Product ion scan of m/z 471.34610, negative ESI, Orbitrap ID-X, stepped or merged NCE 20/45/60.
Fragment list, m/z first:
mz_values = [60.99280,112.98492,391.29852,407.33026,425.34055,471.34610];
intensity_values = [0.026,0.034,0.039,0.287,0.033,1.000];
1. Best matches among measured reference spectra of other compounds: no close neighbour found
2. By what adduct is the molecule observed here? [M-H]-
3. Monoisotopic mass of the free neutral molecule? 472.3553
4. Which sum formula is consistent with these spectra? C30H48O4
5. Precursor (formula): C30H47O4-
6. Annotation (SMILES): CC1(C)CCC2(C(=O)O)C(O)CC3(C)C(=CCC4C5(C)CCC(O)C(C)(C)C5CCC43C)C2C1
7. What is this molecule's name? Echinocystic acid
8. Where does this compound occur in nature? Eclipta prostrata, Eclipta alba, Adenanthera pavonina, among others
